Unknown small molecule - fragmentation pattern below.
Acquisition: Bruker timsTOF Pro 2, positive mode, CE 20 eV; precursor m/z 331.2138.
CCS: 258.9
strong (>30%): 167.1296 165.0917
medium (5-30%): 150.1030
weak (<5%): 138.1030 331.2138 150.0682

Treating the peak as [M+H]+ leaves a neutral of 331.2138 - 1.0073 = 330.2065 Da.
At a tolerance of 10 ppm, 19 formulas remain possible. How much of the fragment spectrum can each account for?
C15H27FN4O3 -0.6 ppm, 100%
C11H26N10S +0.8 ppm, 100%
C18H26N4O2 +2.9 ppm, 100%
C13H27ClN8 +5.5 ppm, 100%
C18H26N4O2 or C11H26N10S? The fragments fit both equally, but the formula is C18H26N4O2 (+2.9 ppm, RDBE 8).
Formulas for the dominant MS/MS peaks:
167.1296 C8H15N4+, loss of C10H12O2
165.0917 C10H13O2+, loss of C8H14N4
150.1030 C8H12N3+, loss of C10H15NO2
138.1030 C7H12N3+, loss of C11H15NO2
Candidate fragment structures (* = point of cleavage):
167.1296 *NCc1nnc(C2CCC2)n1C
165.0917 *C(C)c1cc(OC)ccc1OC
150.1030 *Cc1nnc(C2CCC2)n1C
138.1030 *c1nnc(C2CCC2)n1C
Output: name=[(5-cyclobutyl-4-methyl-4H-1,2,4-triazol-3-yl)methyl][1-(2,5-dimethoxyphenyl)ethyl]amine; formula=C18H26N4O2; smiles=COc1ccc(OC)c(C(C)NCc2nnc(C3CCC3)n2C)c1
